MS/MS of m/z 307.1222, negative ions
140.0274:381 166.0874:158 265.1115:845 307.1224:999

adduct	[M-H]-
formula	C16H21ClN2O2
fragments	265.1115 C14H18ClN2O-; 166.0874 C9H12NO2-; 140.0274 C7H7ClN-
smiles	C1(C(NC(C)=O)C(=O)Nc2ccc(C)c(Cl)c2)CCCC1
name	N-(3-chloro-4-methylphenyl)-2-cyclopentyl-2-acetamidoacetamide
instrument	Bruker timsTOF Pro 2
collision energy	20 eV
ccs	178.5
